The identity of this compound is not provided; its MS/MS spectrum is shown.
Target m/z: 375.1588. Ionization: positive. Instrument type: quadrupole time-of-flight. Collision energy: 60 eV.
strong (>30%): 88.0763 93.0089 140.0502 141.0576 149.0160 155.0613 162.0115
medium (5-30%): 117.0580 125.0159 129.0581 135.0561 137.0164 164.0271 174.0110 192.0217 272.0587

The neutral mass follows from [M+H]+ as 375.1588 - 1.0073 = 374.1515 Da.
Within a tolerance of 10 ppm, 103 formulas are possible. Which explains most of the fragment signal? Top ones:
C19H23ClN4O2 +1.5 ppm, 100%
C18H23N4O3P +2.0 ppm, 100%
C17H22N6O2S -2.6 ppm, 90%
C17H19FN6O3 +3.4 ppm, 96%
C19H23ClN4O2 and C18H23N4O3P tie on the fragments. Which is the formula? C19H23ClN4O2 (+1.5 ppm, RDBE 10).
Taking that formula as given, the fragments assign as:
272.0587 C14H11ClN3O+, loss of C5H13NO
162.0115 C9H5ClN+, loss of C10H19N3O2
149.0160 C9H6Cl+, loss of C10H18N4O2
141.0576 C10H7N+, loss of C9H17ClN3O2
137.0164 C8H6Cl+, loss of C11H18N4O2
93.0089 C4HN2O+, loss of C15H23ClN2O
88.0763 C4H10NO+, loss of C15H14ClN3O
Bond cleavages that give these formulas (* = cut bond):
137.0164 *CC(*)c1ccccc1Cl
93.0089 *c1nc(C#N)c(*)o1
88.0763 *N1CCOCC1
Final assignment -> 5-{[2-(2-chlorophenyl)-2-(morpholin-4-yl)ethyl]amino}-2-(propan-2-yl)-1,3-oxazole-4-carbonitrile, C19H23ClN4O2, c1ccc(Cl)c(C(CNc2oc(C(C)C)nc2C#N)N2CCOCC2)c1
